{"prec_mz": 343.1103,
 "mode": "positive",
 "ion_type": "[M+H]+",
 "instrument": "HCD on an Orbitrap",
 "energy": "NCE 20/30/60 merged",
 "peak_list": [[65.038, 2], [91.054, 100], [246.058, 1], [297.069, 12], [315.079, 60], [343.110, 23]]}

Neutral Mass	342.1038
Precursor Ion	C18H19N2O3S+
Fragments	315.079 C16H15N2O3S+; 297.069 C16H13N2O2S+; 91.054 C7H7+
Neutral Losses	C2H4 (ethylene) to 315.079, C2H6O (ethanol) to 297.069
Diagnostic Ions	91.054 = benzyl/tropylium
Formula	C18H18N2O3S
Rdbe	11
Groups	ester, benzene ring, thiophene, pyrimidine
Smiles	CCOC(=O)c1sc(C)c2c(=O)n(Cc3ccccc3)c(C)nc12
